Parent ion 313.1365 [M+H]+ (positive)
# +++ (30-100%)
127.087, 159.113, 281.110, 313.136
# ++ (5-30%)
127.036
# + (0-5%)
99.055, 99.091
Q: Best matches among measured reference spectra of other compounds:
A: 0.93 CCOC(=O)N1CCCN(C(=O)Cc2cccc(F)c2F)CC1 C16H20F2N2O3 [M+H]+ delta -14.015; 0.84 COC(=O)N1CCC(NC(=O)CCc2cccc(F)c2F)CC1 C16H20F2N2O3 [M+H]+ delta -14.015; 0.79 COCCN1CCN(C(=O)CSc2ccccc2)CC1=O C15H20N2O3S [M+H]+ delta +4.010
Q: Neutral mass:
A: 312.1285
Q: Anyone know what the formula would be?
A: C15H18F2N2O3
Q: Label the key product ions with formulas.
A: 281.110 C14H15F2N2O2+, 159.113 C7H15N2O2+, 127.087 C6H11N2O+, 127.036 C7H5F2+
Q: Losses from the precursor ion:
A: CH4O (methanol) to 281.110
Q: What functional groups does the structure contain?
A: amide, methoxy, carbamate, benzene ring, aryl fluoride
Q: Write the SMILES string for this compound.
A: COC(=O)N1CCCN(C(=O)Cc2cc(F)ccc2F)CC1
Q: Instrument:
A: Bruker timsTOF Pro 2
Q: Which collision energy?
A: 20 eV
Q: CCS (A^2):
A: 163.3
